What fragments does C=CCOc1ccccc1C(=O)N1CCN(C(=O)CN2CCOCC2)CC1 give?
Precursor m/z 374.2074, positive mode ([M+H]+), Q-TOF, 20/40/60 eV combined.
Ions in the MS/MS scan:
100.076 | 91 "C5H10NO+"; 105.071 | 3 "C8H9+"; 133.029 | 5 "C8H5O2+"; 133.066 | 3 "C9H9O+"; 161.060 | 20 "C10H9O2+"; 374.208 | 100 "C20H28N3O4+"
CCS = 183.3
